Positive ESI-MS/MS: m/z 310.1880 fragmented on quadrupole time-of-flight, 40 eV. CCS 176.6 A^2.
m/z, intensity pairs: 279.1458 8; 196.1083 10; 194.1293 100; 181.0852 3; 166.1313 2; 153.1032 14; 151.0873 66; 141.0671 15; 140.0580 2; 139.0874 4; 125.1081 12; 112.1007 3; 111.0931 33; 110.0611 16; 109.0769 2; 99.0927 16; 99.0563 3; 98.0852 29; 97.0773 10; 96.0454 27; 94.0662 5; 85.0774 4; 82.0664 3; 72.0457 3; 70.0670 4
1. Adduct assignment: [M+H]+
2. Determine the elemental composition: C14H23N5O3
3. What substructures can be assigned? amide, tertiary amine, urea, piperazine
4. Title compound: 3-methyl-1-(3-{4-[(3-methyl-1,2-oxazol-5-yl)methyl]piperazin-1-yl}propanoyl)urea
5. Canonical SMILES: CNC(=O)NC(=O)CCN1CCN(Cc2cc(C)no2)CC1
